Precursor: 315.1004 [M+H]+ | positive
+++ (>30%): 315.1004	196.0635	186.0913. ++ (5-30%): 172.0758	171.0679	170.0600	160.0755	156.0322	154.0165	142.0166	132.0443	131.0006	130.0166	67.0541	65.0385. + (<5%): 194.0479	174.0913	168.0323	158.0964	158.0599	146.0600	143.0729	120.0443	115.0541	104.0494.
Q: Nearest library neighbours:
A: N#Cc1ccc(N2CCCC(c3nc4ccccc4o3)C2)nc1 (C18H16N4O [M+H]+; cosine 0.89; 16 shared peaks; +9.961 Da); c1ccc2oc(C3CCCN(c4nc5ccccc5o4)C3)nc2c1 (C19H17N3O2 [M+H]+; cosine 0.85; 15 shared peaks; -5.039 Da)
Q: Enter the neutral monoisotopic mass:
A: 314.0934
Q: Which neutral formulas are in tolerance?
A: C16H15ClN4O (-1.0 ppm), C12H16FN4O3P (-4.1 ppm), C17H10N6O (+4.8 ppm); 31 CHNOPSFCl formulas within 5 ppm
Q: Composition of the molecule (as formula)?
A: C16H15ClN4O
Q: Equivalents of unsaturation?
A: 11
Q: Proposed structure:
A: Clc1cnc(N2CCCC(c3nc4ccccc4o3)C2)nc1
Q: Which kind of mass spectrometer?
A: Orbitrap ID-X, MSn scans merged into one pseudo-MS2
Q: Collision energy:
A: stepped or merged NCE 20/30/40/60
